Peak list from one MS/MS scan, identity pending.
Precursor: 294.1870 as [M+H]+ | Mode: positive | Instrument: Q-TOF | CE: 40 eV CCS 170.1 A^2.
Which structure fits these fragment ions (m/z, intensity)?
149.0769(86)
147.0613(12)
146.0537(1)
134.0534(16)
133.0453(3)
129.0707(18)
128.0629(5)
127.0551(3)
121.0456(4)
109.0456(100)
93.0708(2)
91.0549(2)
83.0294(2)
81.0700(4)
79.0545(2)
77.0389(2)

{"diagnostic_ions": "109.0456 = fluorobenzyl", "formula": "C17H24FNO2", "rdbe": "6", "smiles": "OCCC1(CNC2CC(c3ccc(F)cc3)C2)CCOC1", "name": "2-[3-({[3-(4-fluorophenyl)cyclobutyl]amino}methyl)oxolan-3-yl]ethan-1-ol"}
